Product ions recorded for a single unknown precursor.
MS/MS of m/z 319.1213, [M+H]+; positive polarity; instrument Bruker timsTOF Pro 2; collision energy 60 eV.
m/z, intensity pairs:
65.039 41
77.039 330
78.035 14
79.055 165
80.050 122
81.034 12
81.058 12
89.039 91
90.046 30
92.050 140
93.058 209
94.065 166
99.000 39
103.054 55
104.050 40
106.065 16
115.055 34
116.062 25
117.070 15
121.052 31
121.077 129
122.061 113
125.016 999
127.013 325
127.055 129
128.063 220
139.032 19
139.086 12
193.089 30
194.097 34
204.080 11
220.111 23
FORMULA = C17H19ClN2O2
SMILES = O=C(CCCc1ccc(Cl)cc1)NCc1cccc(CO)n1
